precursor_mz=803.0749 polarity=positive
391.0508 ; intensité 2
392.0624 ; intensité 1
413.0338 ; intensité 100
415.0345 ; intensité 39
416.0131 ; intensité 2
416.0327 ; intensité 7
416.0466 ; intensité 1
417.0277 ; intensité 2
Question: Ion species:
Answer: [2M+Na]+
Question: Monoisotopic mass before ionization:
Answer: 390.0441
Question: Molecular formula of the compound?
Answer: C18H15ClN2O4S
Question: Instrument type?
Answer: Bruker timsTOF Pro 2
Question: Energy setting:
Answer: 20/40/60 eV combined
Question: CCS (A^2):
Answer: 267.3
